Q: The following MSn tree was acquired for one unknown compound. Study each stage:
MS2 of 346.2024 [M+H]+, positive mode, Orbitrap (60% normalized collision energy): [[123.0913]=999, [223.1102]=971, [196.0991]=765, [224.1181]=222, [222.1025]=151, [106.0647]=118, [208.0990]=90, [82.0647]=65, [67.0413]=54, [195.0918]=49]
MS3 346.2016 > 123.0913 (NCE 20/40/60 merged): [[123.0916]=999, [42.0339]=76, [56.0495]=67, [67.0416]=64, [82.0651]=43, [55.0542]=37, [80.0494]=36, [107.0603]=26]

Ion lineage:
C21H24N5+ -(C14H13N3)-> C7H11N2+
Formula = C21H23N5
Smiles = Cc1cccn2cc(-c3ccc(NC(C)c4cc(C)n(C)n4)cc3)nc12
